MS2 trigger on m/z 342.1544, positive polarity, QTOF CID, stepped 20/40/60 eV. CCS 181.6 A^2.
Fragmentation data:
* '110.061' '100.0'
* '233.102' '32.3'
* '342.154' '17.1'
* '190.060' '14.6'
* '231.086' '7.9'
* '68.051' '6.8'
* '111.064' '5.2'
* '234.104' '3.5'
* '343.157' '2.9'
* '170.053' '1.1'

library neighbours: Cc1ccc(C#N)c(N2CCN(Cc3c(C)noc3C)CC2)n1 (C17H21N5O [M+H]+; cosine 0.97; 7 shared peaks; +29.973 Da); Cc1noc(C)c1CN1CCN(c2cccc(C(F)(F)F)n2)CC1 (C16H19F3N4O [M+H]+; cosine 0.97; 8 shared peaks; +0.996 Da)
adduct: [M+H]+
formula: C15H18F3N5O
smiles: Cc1noc(C)c1CN1CCN(c2nccc(C(F)(F)F)n2)CC1
